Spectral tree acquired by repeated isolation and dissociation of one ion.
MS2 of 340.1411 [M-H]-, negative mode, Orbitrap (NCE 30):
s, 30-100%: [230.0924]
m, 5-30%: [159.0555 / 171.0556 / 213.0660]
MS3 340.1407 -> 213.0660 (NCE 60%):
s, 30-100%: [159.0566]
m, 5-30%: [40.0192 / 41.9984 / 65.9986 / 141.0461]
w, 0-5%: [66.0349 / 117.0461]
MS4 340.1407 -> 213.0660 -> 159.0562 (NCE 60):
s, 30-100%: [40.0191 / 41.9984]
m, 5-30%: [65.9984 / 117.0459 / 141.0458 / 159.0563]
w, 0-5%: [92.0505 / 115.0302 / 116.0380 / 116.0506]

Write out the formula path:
C17H18N5O3- -(C5H9N3O)-> C12H9N2O2- -(C3H2O)-> C9H7N2O-
1. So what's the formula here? C17H19N5O3
2. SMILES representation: Cc1noc(CCNC(=O)CCCc2nc(=O)c3ccccc3[nH]2)n1
